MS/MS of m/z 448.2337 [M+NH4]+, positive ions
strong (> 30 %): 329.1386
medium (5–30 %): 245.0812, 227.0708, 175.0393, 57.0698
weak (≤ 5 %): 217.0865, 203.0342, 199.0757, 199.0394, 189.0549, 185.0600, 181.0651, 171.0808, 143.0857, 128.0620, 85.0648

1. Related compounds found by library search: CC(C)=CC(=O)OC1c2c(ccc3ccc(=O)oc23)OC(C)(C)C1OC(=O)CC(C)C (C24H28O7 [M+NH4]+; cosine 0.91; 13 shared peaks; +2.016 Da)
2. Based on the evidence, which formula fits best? C24H30O7
3. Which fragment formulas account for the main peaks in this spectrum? 329.1386 C19H21O5+, 245.0812 C14H13O4+, 227.0708 C14H11O3+, 217.0865 C13H13O3+, 199.0757 C13H11O2+, 175.0393 C10H7O3+, 57.0698 C4H9+
4. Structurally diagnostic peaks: 57.0698 = butyl cation
5. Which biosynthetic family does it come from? Shikimates and Phenylpropanoids > Coumarins
6. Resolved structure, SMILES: CC(C)CC(=O)OC1c2c(ccc3ccc(=O)oc23)OC(C)(C)C1OC(=O)CC(C)C
7. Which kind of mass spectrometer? Orbitrap ID-X
8. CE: NCE 15/20/60 merged
